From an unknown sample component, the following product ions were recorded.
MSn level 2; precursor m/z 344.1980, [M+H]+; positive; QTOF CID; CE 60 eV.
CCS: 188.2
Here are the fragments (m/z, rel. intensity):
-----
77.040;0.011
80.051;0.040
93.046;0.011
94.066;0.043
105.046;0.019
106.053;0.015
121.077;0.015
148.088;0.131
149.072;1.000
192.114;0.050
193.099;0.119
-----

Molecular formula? C19H25N3O3
Output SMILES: Cc1ccccc1OCCNC(=O)c1nn(C)c2c1CC(C)OC2C
